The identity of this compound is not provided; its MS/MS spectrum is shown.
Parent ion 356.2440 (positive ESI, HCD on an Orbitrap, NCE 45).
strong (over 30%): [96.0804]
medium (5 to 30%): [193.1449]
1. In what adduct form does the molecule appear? [M+H]+
2. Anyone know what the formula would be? C20H29N5O
3. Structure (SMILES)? CCn1cnnc1C1CCN(CC(=O)N(c2ccccc2)C(C)C)CC1
